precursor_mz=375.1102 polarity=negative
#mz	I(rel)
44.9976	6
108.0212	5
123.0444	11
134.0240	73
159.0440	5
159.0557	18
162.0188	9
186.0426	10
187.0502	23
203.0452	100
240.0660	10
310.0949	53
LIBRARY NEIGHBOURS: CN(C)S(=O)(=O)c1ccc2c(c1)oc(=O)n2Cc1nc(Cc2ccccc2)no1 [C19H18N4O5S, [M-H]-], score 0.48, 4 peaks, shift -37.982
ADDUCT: [M+Cl]-
FORMULA: C19H20N2O4
FRAGMENTS: 310.0949 C17H14N2O4-; 203.0452 C10H7N2O3-; 159.0557 C9H7N2O-
GROUPS: phenol, methoxy, benzene ring, pyrazole
SMILES: CCOc1ccc(-c2n[nH]c(C)c2Oc2cccc(OC)c2)c(O)c1
INSTRUMENT: Orbitrap ID-X
COLLISION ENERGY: NCE 60
